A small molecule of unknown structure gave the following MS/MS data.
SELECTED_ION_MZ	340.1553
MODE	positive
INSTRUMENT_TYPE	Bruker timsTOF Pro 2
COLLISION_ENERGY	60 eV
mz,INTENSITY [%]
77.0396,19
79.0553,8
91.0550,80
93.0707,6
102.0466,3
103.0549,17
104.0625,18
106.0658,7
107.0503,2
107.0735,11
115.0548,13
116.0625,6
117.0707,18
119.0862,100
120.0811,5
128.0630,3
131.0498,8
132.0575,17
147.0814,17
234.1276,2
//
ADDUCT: [M+H]+
NEUTRAL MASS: 339.1471
PRECURSOR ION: C20H22NO4+
FRAGMENTS: 119.0862 C9H11+, 91.0550 C7H7+, 77.0396 C6H5+
DIAGNOSTIC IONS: 91.0550 = benzyl/tropylium; 77.0396 = phenyl
FORMULA: C20H21NO4
RDBE: 11
GROUPS: carboxylic acid; amide; benzene ring
SMILES: Cc1cc2c(cc1C)C(C(=O)Nc1cc(C(=O)O)c(C)cc1C)CO2
